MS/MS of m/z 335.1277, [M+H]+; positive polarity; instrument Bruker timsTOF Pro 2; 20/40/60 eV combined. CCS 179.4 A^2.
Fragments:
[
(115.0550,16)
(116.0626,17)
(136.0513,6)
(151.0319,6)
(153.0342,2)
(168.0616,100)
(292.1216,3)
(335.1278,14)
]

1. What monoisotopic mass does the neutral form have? 334.1197
2. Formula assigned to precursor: C16H20ClN4O2+
3. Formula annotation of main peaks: 151.0319 C9H8Cl+; 136.0513 C6H6N3O+; 116.0626 C9H8+; 115.0550 C9H7+
4. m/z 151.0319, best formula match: C9H8Cl+
5. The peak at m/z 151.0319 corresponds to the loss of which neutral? C7H12N4O2
6. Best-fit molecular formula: C16H19ClN4O2
7. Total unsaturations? 9
8. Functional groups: methoxy; urea; benzene ring; pyrazole; aryl chloride
9. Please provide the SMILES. COCCn1ccc(NC(=O)NC2(c3cccc(Cl)c3)CC2)n1
